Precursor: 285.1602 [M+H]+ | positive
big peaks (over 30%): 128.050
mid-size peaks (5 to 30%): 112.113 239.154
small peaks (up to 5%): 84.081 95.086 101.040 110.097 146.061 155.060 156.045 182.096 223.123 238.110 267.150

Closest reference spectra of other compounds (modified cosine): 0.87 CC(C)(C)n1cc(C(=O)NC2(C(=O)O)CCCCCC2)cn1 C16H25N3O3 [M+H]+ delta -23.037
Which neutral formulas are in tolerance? C17H20N2O2 (+1.6 ppm), C12H20F4N2O (+6.1 ppm), C12H26FO4P (-8.3 ppm), C10H25FN4S2 (+8.6 ppm), C13H26ClFO3 (-8.9 ppm); 23 CHNOPSFCl formulas within 10 ppm
Top-ranked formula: C17H20N2O2
Exercise: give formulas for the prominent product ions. 267.150 C17H19N2O+; 239.154 C16H19N2+; 128.050 C9H6N+; 112.113 C7H14N+; 84.081 C5H10N+
Which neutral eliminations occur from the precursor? H2O (water) to 267.150
Which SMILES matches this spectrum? CC(O)C1CCCCN1C(=O)c1nccc2ccccc12
Instrument: Bruker timsTOF Pro 2
Collision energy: 40 eV
Collision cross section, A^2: 260.7
